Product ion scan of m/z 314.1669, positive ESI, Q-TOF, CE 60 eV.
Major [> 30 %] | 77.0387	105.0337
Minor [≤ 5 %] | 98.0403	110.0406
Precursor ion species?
[M+H]+
Theoretical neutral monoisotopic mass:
313.1590
Formulas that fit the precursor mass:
C9H23N5O7 (-0.4 ppm), C15H21F2N3O2 (-1.8 ppm), C18H20FN3O (+1.9 ppm), C18H23N3S (-5.3 ppm), C15H24FN3OS (-8.9 ppm); 27 CHNOPSFCl formulas within 10 ppm
What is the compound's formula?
C18H20FN3O
Assigned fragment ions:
110.0406 C6H5FN+, 105.0337 C7H5O+, 77.0387 C6H5+
Degree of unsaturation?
10
Structure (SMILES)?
O=C(c1ccccc1)N1CCCN(Cc2ccncc2F)CC1
Identified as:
1-benzoyl-4-[(3-fluoropyridin-4-yl)methyl]-1,4-diazepane
